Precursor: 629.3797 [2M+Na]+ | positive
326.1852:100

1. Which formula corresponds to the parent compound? C17H25N3O2
2. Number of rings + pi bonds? 7
3. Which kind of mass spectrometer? Bruker timsTOF Pro 2
4. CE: 20 eV
5. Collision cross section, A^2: 249.1
